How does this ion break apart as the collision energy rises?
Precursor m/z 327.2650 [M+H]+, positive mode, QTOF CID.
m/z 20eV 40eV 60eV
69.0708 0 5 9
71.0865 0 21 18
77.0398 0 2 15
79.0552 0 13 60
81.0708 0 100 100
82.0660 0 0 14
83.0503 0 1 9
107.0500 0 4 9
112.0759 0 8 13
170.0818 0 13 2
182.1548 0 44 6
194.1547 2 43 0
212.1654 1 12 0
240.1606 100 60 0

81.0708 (C6H9+) becomes the base peak at high energy, while 240.1606 (C13H22NO3+) holds that role at low energy.
{"fragments": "240.1606 C13H22NO3+, 212.1654 C12H22NO2+, 194.1547 C12H20NO+, 182.1548 C11H20NO+, 170.0818 C8H12NO3+, 112.0759 C6H10NO+, 82.0660 C5H8N+, 81.0708 C6H9+", "formula": "C18H34N2O3", "smiles": "CC(C)(C)CNC(=O)CC1(C(=O)NCC(C)(C)C)CCOCC1", "name": "N-(2,2-dimethylpropyl)-4-{[(2,2-dimethylpropyl)carbamoyl]methyl}oxane-4-carboxamide"}
